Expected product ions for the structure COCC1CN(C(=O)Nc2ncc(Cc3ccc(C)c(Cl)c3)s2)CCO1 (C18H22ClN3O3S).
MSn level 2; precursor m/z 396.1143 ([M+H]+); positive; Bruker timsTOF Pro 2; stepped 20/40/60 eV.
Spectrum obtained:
{74.0605; 0.05 "C3H8NO+" | 85.9699; 0.04 | 98.0603; 0.03 "C5H8NO+" | 100.0761; 0.10 "C5H10NO+" | 102.0548; 0.05 "C4H8NO2+" | 103.0549; 0.04 "C8H7+" | 114.0550; 0.03 "C5H8NO2+" | 132.1024; 1.00 "C6H14NO2+" | 138.9962; 0.03 "C5H3N2OS+" | 139.0315; 0.20 "C8H8Cl+" | 161.0424; 0.02 | 265.0203; 1.00 "C12H10ClN2OS+" | 396.1154; 0.24 "C18H23ClN3O3S+"}
